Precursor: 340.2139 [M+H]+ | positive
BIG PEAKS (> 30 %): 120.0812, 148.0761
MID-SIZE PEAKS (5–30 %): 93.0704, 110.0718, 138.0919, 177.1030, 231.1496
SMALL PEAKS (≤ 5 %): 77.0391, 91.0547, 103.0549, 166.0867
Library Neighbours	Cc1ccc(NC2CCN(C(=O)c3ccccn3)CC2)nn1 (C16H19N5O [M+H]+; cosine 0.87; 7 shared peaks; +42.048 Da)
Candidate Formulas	C19H25N5O (+2.1 ppm), C13H27F2N5O3 (-4.6 ppm), C14H25F4N5 (+5.9 ppm), C14H31FN3O3P (-6.1 ppm), C16H29N5OS (-7.8 ppm); 21 CHNOPSFCl formulas within 10 ppm
Formula	C19H25N5O
Smiles	CC(C)c1ccc(C(=O)N2CCC(N(C)c3cccnn3)CC2)nc1
Instrument	Bruker timsTOF Pro 2
Collision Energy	40 eV
Ccs	181.0
